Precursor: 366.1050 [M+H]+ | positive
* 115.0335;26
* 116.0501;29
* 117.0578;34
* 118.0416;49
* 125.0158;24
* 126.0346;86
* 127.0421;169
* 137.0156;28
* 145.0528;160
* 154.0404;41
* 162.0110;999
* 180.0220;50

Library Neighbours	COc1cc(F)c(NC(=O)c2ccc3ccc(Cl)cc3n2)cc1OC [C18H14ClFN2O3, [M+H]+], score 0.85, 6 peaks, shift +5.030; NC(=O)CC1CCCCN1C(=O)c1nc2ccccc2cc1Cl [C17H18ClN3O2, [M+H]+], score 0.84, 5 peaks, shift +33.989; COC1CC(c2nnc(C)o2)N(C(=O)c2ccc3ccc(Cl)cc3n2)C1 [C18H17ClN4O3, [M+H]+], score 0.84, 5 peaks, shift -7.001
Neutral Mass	365.0965
Formula	C17H20ClN3O2S
Fragments	180.0220 C7H6N3OS+, 162.0110 C9H5ClN+, 117.0578 C8H7N+
Smiles	O=C(c1snnc1CC)N1CC(c2ccccc2Cl)OCC1(C)C
Name	2-(2-chlorophenyl)-4-(4-ethyl-1,2,3-thiadiazole-5-carbonyl)-5,5-dimethylmorpholine
Instrument	Bruker timsTOF Pro 2
Collision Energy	60 eV
Ccs	179.8
